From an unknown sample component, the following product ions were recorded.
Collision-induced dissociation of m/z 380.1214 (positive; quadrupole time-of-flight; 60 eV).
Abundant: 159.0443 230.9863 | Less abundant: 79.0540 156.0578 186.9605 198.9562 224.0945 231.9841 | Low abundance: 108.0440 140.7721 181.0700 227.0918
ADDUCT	[M+Na]+
FORMULA	C18H19N3O5
SMILES	COCc1nc(C2COCCN2C(=O)c2c(C)oc3ccccc23)no1
NAME	3-[5-(methoxymethyl)-1,2,4-oxadiazol-3-yl]-4-(2-methyl-1-benzofuran-3-carbonyl)morpholine
